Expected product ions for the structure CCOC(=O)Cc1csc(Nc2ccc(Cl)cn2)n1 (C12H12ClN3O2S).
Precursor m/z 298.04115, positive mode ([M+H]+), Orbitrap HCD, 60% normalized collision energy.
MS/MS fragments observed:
strong (>30%): 130.00545 224.00461 [C9H7ClN3S+]
medium (5-30%): 44.97940 70.99497 86.00584 [C3H4NS+] 139.00580 145.98259 153.02142 154.01662 157.01630 180.03241 183.98584 188.02771 [C9H6N3S+] 189.03555 [C9H7N3S+] 191.02451 196.99352
